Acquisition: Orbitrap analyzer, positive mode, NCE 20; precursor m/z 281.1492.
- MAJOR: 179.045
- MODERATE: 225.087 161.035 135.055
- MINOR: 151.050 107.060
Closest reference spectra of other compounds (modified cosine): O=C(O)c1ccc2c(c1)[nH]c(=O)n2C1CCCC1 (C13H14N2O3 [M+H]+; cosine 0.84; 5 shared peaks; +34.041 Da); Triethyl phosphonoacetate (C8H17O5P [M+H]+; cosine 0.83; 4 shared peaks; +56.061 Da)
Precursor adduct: [M+H]+
Mass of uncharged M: 280.1423
Elemental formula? C14H20N2O4
Identify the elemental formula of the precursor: C14H21N2O4+
Label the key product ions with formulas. 225.087 C10H13N2O4+, 179.045 C8H7N2O3+, 161.035 C8H5N2O2+, 135.055 C7H7N2O+, 107.060 C6H7N2+
Structure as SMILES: CCOC(=O)C(NC(=O)OC(C)(C)C)c1ccncc1
